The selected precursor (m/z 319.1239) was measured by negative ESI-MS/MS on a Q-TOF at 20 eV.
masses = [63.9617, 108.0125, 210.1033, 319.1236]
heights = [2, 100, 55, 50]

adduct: [M-H]-
formula: C15H20N4O2S
fragments: 210.1033 C13H12N3-; 108.0125 C2H6NO2S-
smiles: c1cc(CS(=O)(=O)N(C)C)ccc1CNc1ncncc1C
